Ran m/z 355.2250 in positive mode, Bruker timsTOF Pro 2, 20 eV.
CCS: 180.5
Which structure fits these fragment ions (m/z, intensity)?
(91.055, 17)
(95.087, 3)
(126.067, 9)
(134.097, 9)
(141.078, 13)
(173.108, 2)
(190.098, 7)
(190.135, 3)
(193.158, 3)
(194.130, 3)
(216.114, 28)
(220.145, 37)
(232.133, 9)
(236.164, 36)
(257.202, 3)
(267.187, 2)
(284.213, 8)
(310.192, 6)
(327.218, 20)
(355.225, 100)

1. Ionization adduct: [M+H]+
2. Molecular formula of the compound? C19H26N6O
3. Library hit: 1-{1-benzyl-1,4-diazaspiro[5.5]undecan-4-yl}-2-(1H-1,2,3,4-tetrazol-1-yl)ethan-1-one
4. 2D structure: O=C(Cn1cnnn1)N1CCN(Cc2ccccc2)C2(CCCCC2)C1
